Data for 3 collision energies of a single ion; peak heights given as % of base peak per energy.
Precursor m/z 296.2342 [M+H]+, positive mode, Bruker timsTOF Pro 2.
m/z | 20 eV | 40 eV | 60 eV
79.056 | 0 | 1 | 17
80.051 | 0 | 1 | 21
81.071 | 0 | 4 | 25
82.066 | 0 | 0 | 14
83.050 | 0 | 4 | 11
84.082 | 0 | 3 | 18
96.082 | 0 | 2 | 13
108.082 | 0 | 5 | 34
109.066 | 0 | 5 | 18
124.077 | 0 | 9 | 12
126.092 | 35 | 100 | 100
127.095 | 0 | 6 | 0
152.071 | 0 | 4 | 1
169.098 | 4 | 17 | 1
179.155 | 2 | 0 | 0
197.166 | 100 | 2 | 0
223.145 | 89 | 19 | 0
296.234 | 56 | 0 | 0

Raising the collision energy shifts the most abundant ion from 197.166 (C11H21N2O+) to 126.092 (C7H12NO+).
Note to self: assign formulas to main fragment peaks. 223.145 C12H19N2O2+, 197.166 C11H21N2O+, 169.098 C8H13N2O2+, 126.092 C7H12NO+, 124.077 C7H10NO+, 109.066 C7H9O+, 108.082 C7H10N+, 96.082 C6H10N+. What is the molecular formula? C16H29N3O2. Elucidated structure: CC(C)CNC(=O)N1CCCC(CC(=O)NCC2CC2)C1.
